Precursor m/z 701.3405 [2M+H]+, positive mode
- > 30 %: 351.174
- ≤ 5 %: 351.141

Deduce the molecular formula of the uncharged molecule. C18H26N2O3S. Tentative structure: N1(C(=O)c2cccc(CS(N)(=O)=O)c2)CCCC1C1CCCCC1. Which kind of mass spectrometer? Bruker timsTOF Pro 2. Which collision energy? 40 eV. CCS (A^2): 255.5.
